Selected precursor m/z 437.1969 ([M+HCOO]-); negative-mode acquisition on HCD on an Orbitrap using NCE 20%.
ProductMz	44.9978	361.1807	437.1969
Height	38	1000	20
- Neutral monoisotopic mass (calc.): 392.1999
- Candidate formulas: C17H32N2O6S (+1.5 ppm), C22H29FO5 (-3.1 ppm), C26H24N4 (-3.6 ppm), C14H30F2N2O8 (+4.3 ppm); 40 CHNOPSFCl formulas within 5 ppm
- Neutral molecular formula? C22H29FO5
- Fragment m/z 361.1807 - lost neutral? C2H4O3
- Annotated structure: CC1CC2C3CCC4=CC(=O)C=CC4(C)C3(F)C(O)CC2(C)C1(O)C(=O)CO
